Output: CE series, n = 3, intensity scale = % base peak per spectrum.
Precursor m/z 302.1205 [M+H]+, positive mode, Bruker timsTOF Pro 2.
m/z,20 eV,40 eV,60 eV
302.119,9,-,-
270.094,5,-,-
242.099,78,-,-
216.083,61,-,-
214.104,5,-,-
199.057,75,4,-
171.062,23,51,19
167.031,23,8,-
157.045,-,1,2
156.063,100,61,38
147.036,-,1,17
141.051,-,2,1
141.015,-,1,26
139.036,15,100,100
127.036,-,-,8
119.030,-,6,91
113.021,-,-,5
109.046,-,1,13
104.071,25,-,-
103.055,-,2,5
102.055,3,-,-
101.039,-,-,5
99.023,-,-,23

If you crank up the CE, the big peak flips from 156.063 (C8H8F2N+) to 139.036 (C8H5F2+).
{"fragments": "242.099 C12H14F2NO2+, 216.083 C10H12F2NO2+, 199.057 C10H9F2O2+, 171.062 C9H9F2O+, 167.031 C9H5F2O+, 156.063 C8H8F2N+, 139.036 C8H5F2+, 104.071 C4H10NO2+", "formula": "C14H17F2NO4", "smiles": "COC(=O)C(C)(NC(=O)C(C)OC)c1cc(F)ccc1F"}
